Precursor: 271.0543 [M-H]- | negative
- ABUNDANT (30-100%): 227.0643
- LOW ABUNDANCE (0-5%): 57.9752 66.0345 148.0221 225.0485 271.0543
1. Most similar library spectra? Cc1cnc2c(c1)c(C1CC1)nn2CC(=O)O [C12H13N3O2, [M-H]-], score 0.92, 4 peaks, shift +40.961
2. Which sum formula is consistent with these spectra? C14H12N2O2S
3. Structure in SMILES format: Cc1cc(C)c2c(-n3cccc3)c(C(=O)O)sc2n1
4. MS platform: Orbitrap ID-X
5. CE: stepped or merged NCE 15/20/60
